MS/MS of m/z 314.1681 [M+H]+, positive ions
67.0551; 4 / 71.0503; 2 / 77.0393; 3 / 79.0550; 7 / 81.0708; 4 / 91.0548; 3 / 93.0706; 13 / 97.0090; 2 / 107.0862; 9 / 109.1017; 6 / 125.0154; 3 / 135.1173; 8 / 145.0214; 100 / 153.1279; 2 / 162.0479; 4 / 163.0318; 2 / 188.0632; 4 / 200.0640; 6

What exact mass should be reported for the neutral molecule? 313.1602
Write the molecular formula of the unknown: C15H21F2N3O2
Formula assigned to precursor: C15H22F2N3O2+
Annotation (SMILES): O=C(NC1CCOC2(CCCCC2)C1)c1cc(C(F)F)[nH]n1
Which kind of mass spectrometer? Bruker timsTOF Pro 2
Which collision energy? 40 eV
Collision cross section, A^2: 173.4
